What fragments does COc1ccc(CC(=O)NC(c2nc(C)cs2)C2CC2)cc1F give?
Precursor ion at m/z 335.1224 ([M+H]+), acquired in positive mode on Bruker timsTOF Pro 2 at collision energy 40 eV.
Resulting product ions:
(112.0224, 6)
(119.0732, 4)
(137.0299, 40)
(139.0559, 4)
(150.0375, 48)
(152.0534, 100)
Collision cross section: 178.4
